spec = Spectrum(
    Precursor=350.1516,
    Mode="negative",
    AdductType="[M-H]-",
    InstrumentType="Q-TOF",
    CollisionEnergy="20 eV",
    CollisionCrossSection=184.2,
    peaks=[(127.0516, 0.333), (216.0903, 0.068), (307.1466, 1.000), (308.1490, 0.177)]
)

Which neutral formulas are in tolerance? C11H23FN7O3P (+1.3 ppm), C20H21N3O3 (+1.7 ppm), C15H27F2N3S2 (-7.3 ppm); 54 CHNOPSFCl formulas within 10 ppm
Formula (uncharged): C20H21N3O3
Annotate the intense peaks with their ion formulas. 307.1466 C19H19N2O2-; 216.0903 C12H12N2O2-; 127.0516 C5H7N2O2-
Which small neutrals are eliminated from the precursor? CHNO (isocyanic acid) to 307.1466
Compound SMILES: O=C(CN1C(=O)CCNC1=O)NC(Cc1ccccc1)c1ccccc1
Assigned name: 2-(2,6-dioxo-1,3-diazinan-1-yl)-N-(1,2-diphenylethyl)acetamide
